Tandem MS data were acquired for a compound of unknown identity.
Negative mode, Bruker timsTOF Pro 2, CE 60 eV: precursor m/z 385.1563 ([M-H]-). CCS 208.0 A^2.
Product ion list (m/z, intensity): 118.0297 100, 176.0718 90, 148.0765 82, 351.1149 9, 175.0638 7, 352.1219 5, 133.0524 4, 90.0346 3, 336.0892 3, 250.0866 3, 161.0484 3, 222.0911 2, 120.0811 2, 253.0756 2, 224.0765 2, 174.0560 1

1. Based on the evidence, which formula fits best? C24H22N2O3
2. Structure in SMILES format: COc1cc(C)c(NC(=O)c2cccc(Oc3ccc(C#N)cc3)c2)c(C)c1C
